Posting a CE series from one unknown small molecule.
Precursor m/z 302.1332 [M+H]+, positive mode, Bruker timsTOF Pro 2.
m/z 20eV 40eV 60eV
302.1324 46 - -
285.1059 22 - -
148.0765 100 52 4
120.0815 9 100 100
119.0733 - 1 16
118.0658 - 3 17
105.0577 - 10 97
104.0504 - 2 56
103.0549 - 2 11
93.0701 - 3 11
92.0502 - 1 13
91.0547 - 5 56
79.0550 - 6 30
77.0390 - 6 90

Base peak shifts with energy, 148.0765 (C9H10NO+) first, then 120.0815 (C8H10N+) at the top of the ramp.
1. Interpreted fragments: 285.1059 C16H17N2OS+; 148.0765 C9H10NO+; 120.0815 C8H10N+; 119.0733 C8H9N+; 118.0658 C8H8N+; 105.0577 C7H7N+; 104.0504 C7H6N+; 103.0549 C8H7+
2. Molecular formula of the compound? C16H19N3OS
3. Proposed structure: C1CC1c1nc(CNC(=O)c2cccc(N(C)C)c2)cs1
